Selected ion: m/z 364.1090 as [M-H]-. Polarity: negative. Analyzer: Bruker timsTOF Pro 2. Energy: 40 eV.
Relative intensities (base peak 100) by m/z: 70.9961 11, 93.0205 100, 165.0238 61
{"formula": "C15H19N5O4S", "smiles": "Cc1nc(-c2nnc[nH]2)sc1C(=O)N(CCC(=O)O)CC1CCCO1"}
